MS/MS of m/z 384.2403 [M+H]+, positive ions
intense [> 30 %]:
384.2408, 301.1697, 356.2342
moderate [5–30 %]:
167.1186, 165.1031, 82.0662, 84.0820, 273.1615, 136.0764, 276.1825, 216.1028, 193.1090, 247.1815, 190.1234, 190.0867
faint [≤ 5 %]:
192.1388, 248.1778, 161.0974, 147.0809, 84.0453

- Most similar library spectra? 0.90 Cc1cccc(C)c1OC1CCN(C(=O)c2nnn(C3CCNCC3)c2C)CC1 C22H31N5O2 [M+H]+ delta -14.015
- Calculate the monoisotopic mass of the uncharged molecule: 383.2321
- What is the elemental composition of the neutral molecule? C21H29N5O2
- Label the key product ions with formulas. 276.1825 C14H22N5O+; 84.0820 C5H10N+; 82.0662 C5H8N+
- Precursor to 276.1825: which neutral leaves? C7H8O
- Top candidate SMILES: Cc1ccc(OC2CCN(C(=O)c3nnn(C4CCNCC4)c3C)CC2)cc1
- Instrument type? Bruker timsTOF Pro 2
- Energy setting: 20 eV
- Collision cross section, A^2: 214.7
